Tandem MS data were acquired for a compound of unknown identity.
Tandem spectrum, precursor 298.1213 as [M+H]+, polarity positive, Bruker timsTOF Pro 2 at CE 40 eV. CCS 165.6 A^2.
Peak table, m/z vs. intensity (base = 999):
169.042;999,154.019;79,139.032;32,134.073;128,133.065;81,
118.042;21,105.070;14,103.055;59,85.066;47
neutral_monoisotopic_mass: 297.1132. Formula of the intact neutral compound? C15H20ClNO3. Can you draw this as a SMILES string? C(CNC(=O)C1CCCOC1)c1ccc(OC)cc1Cl. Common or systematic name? N-[2-(2-chloro-4-methoxyphenyl)ethyl]oxane-3-carboxamide.
